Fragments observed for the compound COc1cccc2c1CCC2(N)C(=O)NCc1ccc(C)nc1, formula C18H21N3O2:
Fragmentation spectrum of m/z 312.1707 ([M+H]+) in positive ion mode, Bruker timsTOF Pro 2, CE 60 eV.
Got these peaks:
<peaks>
{77.0391, 20%}
{79.0549, 11%}
{92.0500, 12%}
{93.0575, 14%}
{94.0656, 11%}
{106.0659, 76%}
{107.0734, 100%}
{115.0549, 93%}
{121.0766, 36%}
{131.0497, 11%}
{145.0657, 20%}
{149.0719, 39%}
</peaks>
CCS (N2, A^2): 174.5
